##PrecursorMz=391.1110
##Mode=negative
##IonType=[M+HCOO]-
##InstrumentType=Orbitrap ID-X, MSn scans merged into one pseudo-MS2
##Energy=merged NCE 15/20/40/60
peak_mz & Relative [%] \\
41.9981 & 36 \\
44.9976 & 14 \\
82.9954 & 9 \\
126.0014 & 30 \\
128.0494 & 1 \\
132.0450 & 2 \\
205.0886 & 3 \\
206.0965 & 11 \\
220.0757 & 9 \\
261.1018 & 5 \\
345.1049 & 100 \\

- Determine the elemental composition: C21H18N2OS
- Which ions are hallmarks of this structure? 41.9981 = cyanate
- Identify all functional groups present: amide; benzene ring; indole; thiophene
- So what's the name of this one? N-[2-(1H-indol-3-yl)-2-phenylethyl]thiophene-2-carboxamide
- Connectivity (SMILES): O=C(NCC(c1ccccc1)c1c[nH]c2ccccc12)c1cccs1
